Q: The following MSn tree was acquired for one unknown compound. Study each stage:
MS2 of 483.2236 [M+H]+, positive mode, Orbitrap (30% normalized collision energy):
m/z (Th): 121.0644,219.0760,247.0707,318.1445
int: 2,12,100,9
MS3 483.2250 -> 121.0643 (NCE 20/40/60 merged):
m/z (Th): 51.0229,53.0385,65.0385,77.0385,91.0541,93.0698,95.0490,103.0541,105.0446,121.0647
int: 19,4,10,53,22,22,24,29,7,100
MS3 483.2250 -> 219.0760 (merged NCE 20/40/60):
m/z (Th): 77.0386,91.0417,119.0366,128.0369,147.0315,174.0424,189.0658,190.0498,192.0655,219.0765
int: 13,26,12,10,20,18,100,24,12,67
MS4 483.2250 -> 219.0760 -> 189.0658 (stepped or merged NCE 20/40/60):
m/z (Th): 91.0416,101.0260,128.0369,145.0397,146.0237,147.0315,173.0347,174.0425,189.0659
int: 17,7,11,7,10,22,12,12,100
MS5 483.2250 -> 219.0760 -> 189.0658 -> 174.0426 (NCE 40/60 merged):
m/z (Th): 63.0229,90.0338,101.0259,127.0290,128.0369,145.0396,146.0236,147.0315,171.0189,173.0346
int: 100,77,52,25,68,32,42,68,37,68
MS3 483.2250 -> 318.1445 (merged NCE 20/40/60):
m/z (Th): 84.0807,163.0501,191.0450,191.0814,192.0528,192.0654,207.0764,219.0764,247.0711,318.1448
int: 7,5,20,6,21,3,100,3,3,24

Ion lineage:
C25H31N4O6+ -(C17H22N4O5)-> C8H9O+
C25H31N4O6+ -(C14H20N2O3)-> C11H11N2O3+ -(CH2O)-> C10H9N2O2+ -(CH3)-> C9H6N2O2+
C25H31N4O6+ -(C9H11NO2)-> C16H20N3O4+
What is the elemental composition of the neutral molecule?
C25H30N4O6
Assign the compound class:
Organic acids and derivatives > Carboxylic acids and derivatives > Amino acids, peptides, and analogues
Top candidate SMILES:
COc1cc2ncn(CC(=O)NC(C(=O)NCCc3ccc(O)cc3)C(C)C)c(=O)c2cc1OC
